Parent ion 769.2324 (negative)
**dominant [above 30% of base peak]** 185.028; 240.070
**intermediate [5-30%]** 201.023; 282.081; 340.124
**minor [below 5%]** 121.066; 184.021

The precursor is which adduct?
[2M-H]-
Formula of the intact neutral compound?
C17H23NO7S
In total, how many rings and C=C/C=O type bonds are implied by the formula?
7
Predicted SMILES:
COc1ccc(S(=O)(=O)N2CC(C)OC3(CCOC3)C2)c(CC(=O)O)c1
Which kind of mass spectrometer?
Bruker timsTOF Pro 2
Collision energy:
60 eV
CCS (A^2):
257.2
